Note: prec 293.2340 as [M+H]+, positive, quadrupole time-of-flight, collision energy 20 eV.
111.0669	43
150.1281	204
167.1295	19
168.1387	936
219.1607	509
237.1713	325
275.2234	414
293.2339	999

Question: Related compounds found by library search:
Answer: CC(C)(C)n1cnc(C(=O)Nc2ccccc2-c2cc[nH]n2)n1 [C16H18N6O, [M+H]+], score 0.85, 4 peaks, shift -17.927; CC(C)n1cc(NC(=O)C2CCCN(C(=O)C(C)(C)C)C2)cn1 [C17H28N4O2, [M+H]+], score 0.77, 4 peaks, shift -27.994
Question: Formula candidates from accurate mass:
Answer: C16H28N4O (+1.4 ppm), C13H29FN4O2 (-2.5 ppm), C14H33N2O2P (-4.2 ppm), C15H32O5 (+6.0 ppm), C9H25FN10 (+6.7 ppm); 6 CHNOPSFCl formulas within 10 ppm
Question: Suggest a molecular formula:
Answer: C16H28N4O
Question: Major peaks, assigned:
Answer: 275.2234 C16H27N4+; 237.1713 C12H21N4O+; 219.1607 C12H19N4+; 168.1387 C10H18NO+; 150.1281 C10H16N+; 111.0669 C4H7N4+
Question: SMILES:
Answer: CC(C)(C)n1ncnc1CN1CCC2(O)CCCCC2C1
